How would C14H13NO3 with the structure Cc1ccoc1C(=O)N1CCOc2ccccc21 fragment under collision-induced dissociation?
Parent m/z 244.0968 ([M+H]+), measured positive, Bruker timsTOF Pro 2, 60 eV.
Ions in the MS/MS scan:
strong (>30%): 109.0289 [C6H5O2+]
medium (5-30%): 77.0388 [C6H5+] 79.0543 [C6H7+] 81.0334 [C5H5O+] 106.0653 [C7H8N+]
weak (<5%): 65.0386 [C5H5+] 93.0339 [C6H5O+] 120.0447 [C7H6NO+]
